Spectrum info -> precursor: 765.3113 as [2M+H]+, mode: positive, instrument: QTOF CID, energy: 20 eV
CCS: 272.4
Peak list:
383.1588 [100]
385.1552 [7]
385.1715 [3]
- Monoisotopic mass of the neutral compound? 382.1515
- Suggest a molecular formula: C22H23FN2OS
- What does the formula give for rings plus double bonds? 12
